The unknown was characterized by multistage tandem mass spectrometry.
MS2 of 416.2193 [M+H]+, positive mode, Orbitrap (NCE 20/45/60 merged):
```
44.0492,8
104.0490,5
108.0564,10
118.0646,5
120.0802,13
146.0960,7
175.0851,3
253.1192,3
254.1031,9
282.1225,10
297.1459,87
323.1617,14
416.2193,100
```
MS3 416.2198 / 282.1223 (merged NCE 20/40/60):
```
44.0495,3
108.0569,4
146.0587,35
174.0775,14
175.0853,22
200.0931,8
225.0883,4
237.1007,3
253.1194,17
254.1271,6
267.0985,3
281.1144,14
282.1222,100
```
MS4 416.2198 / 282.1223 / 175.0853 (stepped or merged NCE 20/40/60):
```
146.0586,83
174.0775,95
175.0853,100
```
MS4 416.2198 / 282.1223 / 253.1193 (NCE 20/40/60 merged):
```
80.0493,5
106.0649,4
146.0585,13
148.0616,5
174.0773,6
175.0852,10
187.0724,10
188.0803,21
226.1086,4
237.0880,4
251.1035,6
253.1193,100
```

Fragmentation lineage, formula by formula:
C23H26N7O+, minus C9H12N gives C14H14N6O+, minus C6H5NO gives C8H9N5+
C23H26N7O+, minus C9H12N gives C14H14N6O+, minus CHO gives C13H13N6+
formula: C23H25N7O
smiles: COc1ccc(Nc2nc(N3CCN(c4ccccc4)CC3)c3cnn(C)c3n2)cc1
